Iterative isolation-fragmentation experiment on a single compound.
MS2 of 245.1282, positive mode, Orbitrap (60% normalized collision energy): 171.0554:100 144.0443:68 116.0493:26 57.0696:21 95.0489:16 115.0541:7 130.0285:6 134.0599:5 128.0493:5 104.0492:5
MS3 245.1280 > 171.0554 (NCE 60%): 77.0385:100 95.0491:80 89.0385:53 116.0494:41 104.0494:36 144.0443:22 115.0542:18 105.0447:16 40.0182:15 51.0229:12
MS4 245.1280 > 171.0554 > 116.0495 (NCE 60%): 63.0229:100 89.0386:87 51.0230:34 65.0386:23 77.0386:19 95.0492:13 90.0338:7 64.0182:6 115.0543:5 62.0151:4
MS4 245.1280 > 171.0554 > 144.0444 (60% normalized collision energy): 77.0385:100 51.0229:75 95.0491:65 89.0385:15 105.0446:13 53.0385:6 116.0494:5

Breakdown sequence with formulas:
C14H17N2O2+ -(C4H10O)-> C10H7N2O+ -(C2HNO)-> C8H6N+
C14H17N2O2+ -(C4H10O)-> C10H7N2O+ -(CHN)-> C9H6NO+
- Ion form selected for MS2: [M+H]+
- So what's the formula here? C14H16N2O2
- Elucidated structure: CC(C)(C)n1ncc(C(=O)O)c1-c1ccccc1
- Assigned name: 1-tert-butyl-5-phenyl-1H-pyrazole-4-carboxylic acid
